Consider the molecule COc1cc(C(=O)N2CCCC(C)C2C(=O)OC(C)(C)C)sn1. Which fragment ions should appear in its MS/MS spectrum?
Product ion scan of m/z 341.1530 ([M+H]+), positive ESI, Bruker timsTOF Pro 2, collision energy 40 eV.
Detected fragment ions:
96.082:0.07 C6H10N+; 98.097:0.27 C6H12N+; 116.017:1.00 C4H6NOS+; 141.996:0.57 C5H4NO2S+; 142.087:0.46 C7H12NO2+; 207.059:0.11 C10H11N2OS+; 239.086:0.21 C11H15N2O2S+; 285.092:0.56 C12H17N2O4S+
CCS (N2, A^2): 264.6
